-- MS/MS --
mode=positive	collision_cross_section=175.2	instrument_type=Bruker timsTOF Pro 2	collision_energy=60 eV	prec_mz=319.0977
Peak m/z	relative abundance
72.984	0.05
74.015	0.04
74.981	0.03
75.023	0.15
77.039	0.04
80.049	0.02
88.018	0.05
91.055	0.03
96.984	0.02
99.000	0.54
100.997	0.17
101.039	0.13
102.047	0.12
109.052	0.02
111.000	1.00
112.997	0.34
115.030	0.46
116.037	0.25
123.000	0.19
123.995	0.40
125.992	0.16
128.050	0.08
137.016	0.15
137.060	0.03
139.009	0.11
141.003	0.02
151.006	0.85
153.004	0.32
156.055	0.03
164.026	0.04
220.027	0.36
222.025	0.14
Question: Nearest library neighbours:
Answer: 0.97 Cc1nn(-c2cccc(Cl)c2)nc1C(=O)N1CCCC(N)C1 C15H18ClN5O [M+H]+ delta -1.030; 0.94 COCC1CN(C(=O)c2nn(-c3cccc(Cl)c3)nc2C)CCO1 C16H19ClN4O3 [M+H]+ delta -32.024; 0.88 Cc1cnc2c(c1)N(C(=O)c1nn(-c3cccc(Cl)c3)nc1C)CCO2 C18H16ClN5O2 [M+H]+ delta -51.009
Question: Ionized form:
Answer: [M+H-NH3]+
Question: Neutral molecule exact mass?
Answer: 335.1149
Question: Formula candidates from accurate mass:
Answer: C17H18FNO5 (+0.2 ppm), C20H17NO4 (+3.6 ppm), C20H18ClN3 (-5.8 ppm), C15H18ClN5O2 (+6.2 ppm), C9H19F2N3O8 (+8.8 ppm); 64 CHNOPSFCl formulas within 10 ppm
Question: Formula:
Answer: C15H18ClN5O2
Question: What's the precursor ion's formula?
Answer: C15H16ClN4O2+
Question: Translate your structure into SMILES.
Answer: N(CC(N)=O)(C(=O)c1nn(-c2cccc(Cl)c2)nc1C)C(C)C
Question: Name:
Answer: 2-{1-[2-(3-chlorophenyl)-5-methyl-2H-1,2,3-triazol-4-yl]-N-(propan-2-yl)formamido}acetamide
